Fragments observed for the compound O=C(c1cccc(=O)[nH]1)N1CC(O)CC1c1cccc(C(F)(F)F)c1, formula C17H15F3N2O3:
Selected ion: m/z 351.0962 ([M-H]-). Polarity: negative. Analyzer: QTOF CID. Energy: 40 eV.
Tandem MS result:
Strong [30-100%] | 94.0303
Medium [5-30%] | 84.0099, 93.0228, 148.0276, 151.0516, 179.0459, 210.0538, 292.0459, 305.0550, 315.0751
Weak [0-5%] | 136.0403, 149.0350
